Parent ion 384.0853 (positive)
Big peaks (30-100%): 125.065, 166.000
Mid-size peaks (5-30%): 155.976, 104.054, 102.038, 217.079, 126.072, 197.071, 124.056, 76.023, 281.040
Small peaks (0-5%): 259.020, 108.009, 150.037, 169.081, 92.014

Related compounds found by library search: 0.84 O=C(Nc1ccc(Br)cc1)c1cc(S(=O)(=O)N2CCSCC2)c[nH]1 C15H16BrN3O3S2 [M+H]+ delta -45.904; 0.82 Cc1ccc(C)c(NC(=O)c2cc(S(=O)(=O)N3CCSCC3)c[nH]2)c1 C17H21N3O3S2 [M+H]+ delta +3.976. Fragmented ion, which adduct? [M+H]+. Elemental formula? C16H18FN3O3S2. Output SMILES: Cc1ccc(F)cc1NC(=O)c1cc(S(=O)(=O)N2CCSCC2)c[nH]1. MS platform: Bruker timsTOF Pro 2. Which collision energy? 40 eV. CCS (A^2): 197.1.
